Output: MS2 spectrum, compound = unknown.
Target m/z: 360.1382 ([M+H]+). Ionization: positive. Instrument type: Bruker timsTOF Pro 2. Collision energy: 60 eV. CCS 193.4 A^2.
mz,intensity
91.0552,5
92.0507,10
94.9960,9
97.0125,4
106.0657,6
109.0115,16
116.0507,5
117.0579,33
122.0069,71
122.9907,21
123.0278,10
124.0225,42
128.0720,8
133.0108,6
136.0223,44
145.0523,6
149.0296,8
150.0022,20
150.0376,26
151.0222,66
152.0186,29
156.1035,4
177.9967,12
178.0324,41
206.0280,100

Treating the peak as [M+H]+ leaves a neutral of 360.1382 - 1.0073 = 359.1309 Da.
formula_candidates=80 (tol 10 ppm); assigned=C18H21N3O3S; error=+1.6 ppm; rdbe=10
With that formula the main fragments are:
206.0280 C10H8NO2S+, loss of C8H14N2O
151.0222 C8H7OS+, loss of C10H15N3O2
136.0223 C7H6NS+, loss of C11H16N2O3
124.0225 C6H6NS+, loss of C12H16N2O3
122.0069 C6H4NS+, loss of C12H18N2O3
Substructures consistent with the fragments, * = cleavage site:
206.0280 *C(=O)c1ccc2c(c1)NC(=O)CCS2
Record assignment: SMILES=c1cc(C(=O)N2CC(NC(=O)C3CCC3)C2)cc2c1SCCC(=O)N2; formula=C18H21N3O3S
